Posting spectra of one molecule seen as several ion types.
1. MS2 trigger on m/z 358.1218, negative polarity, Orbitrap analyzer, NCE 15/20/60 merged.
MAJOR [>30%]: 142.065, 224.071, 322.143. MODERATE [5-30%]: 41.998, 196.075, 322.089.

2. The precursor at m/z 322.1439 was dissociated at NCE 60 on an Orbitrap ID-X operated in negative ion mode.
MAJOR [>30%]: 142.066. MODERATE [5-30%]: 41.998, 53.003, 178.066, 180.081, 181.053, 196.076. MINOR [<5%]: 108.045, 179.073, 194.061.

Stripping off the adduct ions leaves 323.1524 from 358.1218 as [M+Cl]-; 323.1512 from 322.1439 as [M-H]-.
Which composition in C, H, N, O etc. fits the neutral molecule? C20H21NO3
Main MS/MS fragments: from the [M-H]- precursor, 196.076 C13H10NO-, 180.081 C13H10N-, 178.066 C13H8N-, 142.066 C10H8N-, 41.998 CNO-
Name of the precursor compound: N-(1-naphthyl)-2-oxo-1-oxaspiro[4.5]decane-4-carboxamide
Give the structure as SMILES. O=C1CC(C(=O)Nc2cccc3ccccc23)C2(CCCCC2)O1
